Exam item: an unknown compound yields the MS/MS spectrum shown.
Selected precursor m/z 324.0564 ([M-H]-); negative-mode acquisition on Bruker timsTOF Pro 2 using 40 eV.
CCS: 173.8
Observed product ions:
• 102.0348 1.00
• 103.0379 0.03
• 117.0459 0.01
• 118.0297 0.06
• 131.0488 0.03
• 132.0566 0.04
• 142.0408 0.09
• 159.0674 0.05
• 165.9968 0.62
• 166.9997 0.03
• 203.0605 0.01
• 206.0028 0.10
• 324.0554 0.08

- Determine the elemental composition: C15H11N5O2S
- Identify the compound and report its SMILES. N#Cc1cccc(S(=O)(=O)Nc2ncn(-c3ccccc3)n2)c1
